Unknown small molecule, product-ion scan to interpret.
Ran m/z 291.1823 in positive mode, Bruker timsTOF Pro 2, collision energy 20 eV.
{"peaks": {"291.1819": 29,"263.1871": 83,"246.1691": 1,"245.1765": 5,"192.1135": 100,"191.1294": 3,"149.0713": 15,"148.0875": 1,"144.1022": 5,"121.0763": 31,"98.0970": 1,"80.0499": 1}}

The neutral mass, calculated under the [M+H]+ assumption, is 291.1823 - 1.0073 = 290.1750 Da.
The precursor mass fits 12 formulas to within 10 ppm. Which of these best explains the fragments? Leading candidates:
C15H22N4O2 +2.6 ppm, 99%
C10H23ClN8 +5.5 ppm, 41%
C8H19FN10O +7.9 ppm, 55%
Assigning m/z 245.1765 as C14H21N4+ works for C15H22N4O2; the same peak has no subformula in C8H19FN10O.
Fragment-based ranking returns C15H22N4O2; error = +2.6 ppm, RDBE = 7.
What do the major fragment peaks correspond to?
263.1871 C14H23N4O+, loss of carbon monoxide (CO)
245.1765 C14H21N4+, loss of CH2O2
192.1135 C10H14N3O+, loss of C5H9NO
149.0713 C8H9N2O+, loss of C7H14N2O
121.0763 C7H9N2+, loss of C8H14N2O2
The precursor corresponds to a C15H22N4O2 species with structure Cc1nc(C(=O)N2CCNC(=O)C2C(C)C)c(C)nc1C.
